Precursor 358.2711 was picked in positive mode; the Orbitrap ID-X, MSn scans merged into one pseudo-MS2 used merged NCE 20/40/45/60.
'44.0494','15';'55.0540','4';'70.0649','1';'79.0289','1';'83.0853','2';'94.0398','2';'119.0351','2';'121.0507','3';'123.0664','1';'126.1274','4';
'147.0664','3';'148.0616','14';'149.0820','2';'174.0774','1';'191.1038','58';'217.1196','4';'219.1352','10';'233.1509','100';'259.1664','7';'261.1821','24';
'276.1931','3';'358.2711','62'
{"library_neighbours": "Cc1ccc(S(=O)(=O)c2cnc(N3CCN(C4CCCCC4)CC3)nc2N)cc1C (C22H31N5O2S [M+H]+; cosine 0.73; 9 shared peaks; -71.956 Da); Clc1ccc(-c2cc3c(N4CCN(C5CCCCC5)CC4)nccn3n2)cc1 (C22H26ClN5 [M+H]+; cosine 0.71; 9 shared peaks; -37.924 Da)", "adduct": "[M+H]+", "candidate_formulas": "C19H31N7 (-0.8 ppm), C21H34F3N (-1.4 ppm), C18H35F4NO (-4.6 ppm); 5 CHNOPSFCl formulas within 5 ppm", "formula": "C19H31N7", "smiles": "CC(C)Nc1nc(N2CCN(C3CCCCC3)CC2)nc2c1cnn2C", "name": "6-(4-CYCLOHEXYLPIPERAZIN-1-YL)-1-METHYL-N-(PROPAN-2-YL)-1H-PYRAZOLO[3,4-D]PYRIMIDIN-4-AMINE"}
